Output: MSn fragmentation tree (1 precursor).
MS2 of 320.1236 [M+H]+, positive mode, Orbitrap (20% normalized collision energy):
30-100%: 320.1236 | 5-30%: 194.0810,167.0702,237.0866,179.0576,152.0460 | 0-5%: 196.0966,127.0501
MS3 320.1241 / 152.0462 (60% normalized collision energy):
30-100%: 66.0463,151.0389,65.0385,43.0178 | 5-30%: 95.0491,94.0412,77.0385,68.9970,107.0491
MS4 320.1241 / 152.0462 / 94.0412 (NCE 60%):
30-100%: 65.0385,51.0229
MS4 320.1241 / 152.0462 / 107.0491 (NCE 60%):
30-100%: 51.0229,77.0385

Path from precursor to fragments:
C15H18N3O5+, minus C9H12O3 gives C6H6N3O2+
Formula	C15H17N3O5
Smiles	COc1cc(OC)c(OC)cc1C=NNC(=O)c1cc(C)on1
